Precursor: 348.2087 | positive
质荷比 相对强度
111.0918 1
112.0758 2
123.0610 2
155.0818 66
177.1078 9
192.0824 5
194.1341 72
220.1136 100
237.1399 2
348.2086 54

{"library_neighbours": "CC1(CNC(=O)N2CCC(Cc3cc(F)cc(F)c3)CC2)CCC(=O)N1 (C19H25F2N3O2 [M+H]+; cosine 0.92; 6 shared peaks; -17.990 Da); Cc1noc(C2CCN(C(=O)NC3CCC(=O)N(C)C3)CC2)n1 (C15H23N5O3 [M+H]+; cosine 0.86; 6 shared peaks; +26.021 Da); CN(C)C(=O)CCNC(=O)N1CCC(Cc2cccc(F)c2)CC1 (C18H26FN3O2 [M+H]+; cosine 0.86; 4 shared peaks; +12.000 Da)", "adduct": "[M+H]+", "neutral_mass": "347.2009", "formula": "C19H26FN3O2", "fragments": "220.1136 C13H15FNO+; 194.1341 C12H17FN+; 192.0824 C11H11FNO+; 177.1078 C12H14F+; 155.0818 C7H11N2O2+", "smiles": "Cc1cc(F)ccc1C1CCN(C(=O)NCC2(C)CCC(=O)N2)CC1", "instrument": "Bruker timsTOF Pro 2", "collision_energy": "20 eV", "ccs": "194.2"}
